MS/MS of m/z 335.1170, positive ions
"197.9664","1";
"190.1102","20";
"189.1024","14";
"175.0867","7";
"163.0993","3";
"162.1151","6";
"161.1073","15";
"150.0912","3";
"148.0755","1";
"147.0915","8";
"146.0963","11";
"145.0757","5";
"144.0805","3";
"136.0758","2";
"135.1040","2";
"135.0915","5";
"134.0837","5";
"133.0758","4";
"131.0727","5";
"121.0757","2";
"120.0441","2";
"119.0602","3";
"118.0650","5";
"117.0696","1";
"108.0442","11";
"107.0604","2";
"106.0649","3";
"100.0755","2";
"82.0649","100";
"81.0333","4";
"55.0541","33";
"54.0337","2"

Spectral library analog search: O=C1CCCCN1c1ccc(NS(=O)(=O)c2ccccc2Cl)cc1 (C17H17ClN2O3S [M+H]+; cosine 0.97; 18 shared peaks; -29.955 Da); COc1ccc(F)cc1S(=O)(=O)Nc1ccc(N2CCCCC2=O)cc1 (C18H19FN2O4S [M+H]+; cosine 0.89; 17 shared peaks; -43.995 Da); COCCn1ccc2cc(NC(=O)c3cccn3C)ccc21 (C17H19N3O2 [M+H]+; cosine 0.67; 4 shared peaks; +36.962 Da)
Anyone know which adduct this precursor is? [M+H]+
Empirical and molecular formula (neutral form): C15H18N4O3S
Can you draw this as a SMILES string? Cn1cc(S(=O)(=O)Nc2ccc(N3CCCCC3=O)cc2)cn1
Which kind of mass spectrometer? Orbitrap ID-X
CE: 60% (normalized)
